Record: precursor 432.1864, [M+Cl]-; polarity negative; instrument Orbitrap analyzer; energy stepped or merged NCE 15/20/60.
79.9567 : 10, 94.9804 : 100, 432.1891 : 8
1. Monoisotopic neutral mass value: 397.2166
2. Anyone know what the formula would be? C23H28FN3O2
3. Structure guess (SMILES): c1(F)cc(NC(=O)N2CCC(C)(C(=O)NCc3ccc(C)cc3)CC2)ccc1C
4. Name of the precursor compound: N1-(3-FLUORO-4-METHYLPHENYL)-4-METHYL-N4-[(4-METHYLPHENYL)METHYL]PIPERIDINE-1,4-DICARBOXAMIDE
